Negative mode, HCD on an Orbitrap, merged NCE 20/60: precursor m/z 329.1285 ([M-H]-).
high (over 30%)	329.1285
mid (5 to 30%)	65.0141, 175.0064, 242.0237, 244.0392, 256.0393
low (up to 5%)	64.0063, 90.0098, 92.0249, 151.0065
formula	C16H19ClN6
smiles	c1cc(-n2ncc3c(NCCCN(C)C)ncnc32)ccc1Cl
